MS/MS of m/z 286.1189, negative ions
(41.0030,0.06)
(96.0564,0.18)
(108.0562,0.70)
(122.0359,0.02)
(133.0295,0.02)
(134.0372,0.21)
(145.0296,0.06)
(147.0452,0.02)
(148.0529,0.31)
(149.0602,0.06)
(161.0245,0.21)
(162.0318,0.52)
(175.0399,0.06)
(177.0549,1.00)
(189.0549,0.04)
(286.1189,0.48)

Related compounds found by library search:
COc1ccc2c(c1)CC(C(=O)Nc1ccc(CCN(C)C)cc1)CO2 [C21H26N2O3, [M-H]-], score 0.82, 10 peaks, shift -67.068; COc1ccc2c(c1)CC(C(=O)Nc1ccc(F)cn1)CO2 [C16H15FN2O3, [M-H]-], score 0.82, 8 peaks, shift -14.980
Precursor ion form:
[M-H]-
What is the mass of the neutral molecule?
287.1270
Give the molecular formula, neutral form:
C15H17N3O3
What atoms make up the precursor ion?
C15H16N3O3-
Output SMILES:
COc1ccc2c(c1)CC(C(=O)Nc1cc(C)[nH]n1)CO2
Which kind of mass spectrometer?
Orbitrap ID-X
Collision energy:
merged NCE 20/30/60
